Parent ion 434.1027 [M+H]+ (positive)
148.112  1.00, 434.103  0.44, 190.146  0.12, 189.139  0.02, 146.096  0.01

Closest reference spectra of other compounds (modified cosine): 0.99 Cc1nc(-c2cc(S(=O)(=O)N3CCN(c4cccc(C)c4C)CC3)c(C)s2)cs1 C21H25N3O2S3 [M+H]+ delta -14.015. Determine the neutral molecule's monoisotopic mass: 433.0952. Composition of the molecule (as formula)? C20H23N3O2S3. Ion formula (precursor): C20H24N3O2S3+. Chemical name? 1-(2,3-DIMETHYLPHENYL)-4-{[4-(4-METHYL-1,3-THIAZOL-2-YL)THIOPHEN-2-YL]SULFONYL}PIPERAZINE. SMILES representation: c1(C)csc(-c2csc(S(=O)(=O)N3CCN(c4cccc(C)c4C)CC3)c2)n1. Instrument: Orbitrap ID-X. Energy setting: stepped or merged NCE 20/45/60.
